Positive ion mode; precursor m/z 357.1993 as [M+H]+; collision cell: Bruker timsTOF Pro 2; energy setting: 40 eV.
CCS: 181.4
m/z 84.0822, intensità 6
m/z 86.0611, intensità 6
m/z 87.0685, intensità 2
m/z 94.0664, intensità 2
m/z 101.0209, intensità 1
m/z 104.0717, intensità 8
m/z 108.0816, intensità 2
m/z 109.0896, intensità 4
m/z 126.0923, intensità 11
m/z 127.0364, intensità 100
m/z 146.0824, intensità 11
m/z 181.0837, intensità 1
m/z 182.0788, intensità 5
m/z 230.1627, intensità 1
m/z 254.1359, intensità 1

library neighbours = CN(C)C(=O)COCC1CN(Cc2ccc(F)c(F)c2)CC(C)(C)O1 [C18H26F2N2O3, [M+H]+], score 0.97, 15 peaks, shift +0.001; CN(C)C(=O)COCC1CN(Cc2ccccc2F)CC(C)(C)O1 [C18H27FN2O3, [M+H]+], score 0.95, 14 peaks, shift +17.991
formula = C18H26F2N2O3
smiles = CN(C)C(=O)COCC1CN(Cc2ccc(F)cc2F)CC(C)(C)O1
name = 2-({4-[(2,4-difluorophenyl)methyl]-6,6-dimethylmorpholin-2-yl}methoxy)-N,N-dimethylacetamide
